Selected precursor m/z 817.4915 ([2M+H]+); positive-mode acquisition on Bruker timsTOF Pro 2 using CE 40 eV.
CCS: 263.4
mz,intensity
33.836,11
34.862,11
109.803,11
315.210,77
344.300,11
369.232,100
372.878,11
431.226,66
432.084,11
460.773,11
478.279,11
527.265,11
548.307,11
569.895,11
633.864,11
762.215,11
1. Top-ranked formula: C25H32N2O3
2. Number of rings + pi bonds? 11
3. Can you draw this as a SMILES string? CC(C)(C)C(=O)N1CCC(C(=O)NCc2ccc(COc3ccccc3)cc2)CC1
